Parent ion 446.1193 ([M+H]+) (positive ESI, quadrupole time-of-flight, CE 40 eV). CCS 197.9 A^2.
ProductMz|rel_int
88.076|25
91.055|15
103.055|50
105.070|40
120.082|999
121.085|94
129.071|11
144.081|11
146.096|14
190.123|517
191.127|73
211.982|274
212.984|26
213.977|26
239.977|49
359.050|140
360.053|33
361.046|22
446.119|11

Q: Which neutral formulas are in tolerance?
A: C15H26Cl2FN5O3S (+0.6 ppm), C19H22F3N3O2S2 (+3.3 ppm), C18H24NO10P (-4.0 ppm), C15H25F2N3O6S2 (-7.3 ppm); 273 CHNOPSFCl formulas within 10 ppm
Q: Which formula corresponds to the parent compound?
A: C19H22F3N3O2S2
Q: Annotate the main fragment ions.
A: 359.050 C15H14F3N2OS2+; 239.977 C7H5F3NOS2+; 211.982 C6H5F3NS2+
Q: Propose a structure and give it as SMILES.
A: FC(F)(F)Sc1nc(C)c(CC(=O)NC(CN2CCOCC2)c2ccccc2)s1
